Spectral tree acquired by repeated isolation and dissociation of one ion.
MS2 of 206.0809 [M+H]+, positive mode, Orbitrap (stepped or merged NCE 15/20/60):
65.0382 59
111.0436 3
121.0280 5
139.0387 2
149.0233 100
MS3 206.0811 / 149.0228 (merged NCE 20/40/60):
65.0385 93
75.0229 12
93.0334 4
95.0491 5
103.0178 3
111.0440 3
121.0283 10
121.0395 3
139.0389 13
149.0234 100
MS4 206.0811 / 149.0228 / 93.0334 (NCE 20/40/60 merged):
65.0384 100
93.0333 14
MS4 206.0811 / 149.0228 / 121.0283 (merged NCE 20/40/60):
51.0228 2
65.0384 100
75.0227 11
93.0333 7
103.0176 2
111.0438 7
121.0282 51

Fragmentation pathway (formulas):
C11H12NO3+, minus C3H7N gives C8H5O3+, minus C2O2 gives C6H5O+
C11H12NO3+, minus C3H7N gives C8H5O3+, minus CO gives C7H5O2+
1. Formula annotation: C11H11NO3
2. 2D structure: O=C(O)c1ccc(C(=O)NC2CC2)cc1
